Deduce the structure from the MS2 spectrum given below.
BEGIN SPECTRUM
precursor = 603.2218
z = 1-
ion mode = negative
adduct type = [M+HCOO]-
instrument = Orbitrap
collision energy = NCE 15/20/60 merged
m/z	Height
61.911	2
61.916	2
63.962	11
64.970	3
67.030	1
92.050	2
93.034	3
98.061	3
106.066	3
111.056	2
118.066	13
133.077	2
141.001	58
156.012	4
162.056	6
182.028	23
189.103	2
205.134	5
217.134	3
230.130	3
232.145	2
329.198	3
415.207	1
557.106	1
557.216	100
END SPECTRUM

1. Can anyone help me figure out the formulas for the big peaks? 557.216 C26H33N6O6S-, 182.028 C8H8NO2S-, 141.001 C6H5O2S-, 118.066 C8H8N-, 63.962 O2S-
2. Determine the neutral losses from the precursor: CH2O2 (formic acid from the adduct) to 557.216
3. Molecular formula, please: C26H34N6O6S
4. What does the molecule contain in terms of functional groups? carboxylic acid; amide; sulfonamide; guanidine; benzene ring; pyrrolidine
5. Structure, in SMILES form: NC(N)=NCCCCC(=O)Nc1ccc(CC(NC(=O)C2CCCN2S(=O)(=O)c2ccccc2)C(=O)O)cc1
